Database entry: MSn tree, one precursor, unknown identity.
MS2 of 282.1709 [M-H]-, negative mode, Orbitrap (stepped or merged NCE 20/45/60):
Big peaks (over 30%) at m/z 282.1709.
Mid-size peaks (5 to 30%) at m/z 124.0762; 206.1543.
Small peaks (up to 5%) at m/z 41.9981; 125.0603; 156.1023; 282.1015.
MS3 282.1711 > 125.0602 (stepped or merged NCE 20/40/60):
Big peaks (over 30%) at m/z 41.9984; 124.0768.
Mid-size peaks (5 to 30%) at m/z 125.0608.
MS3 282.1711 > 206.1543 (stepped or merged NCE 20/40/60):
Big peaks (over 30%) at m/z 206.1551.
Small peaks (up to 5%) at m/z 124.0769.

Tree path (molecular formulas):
C15H24NO4- -(C8H15NO2)-> C7H9O2-
C15H24NO4- -(C2H4O3)-> C13H20NO-
1. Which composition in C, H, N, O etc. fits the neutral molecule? C15H25NO4
2. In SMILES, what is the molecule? COC1(C(=O)NC2CCC(C(=O)O)CC2)CCCCC1
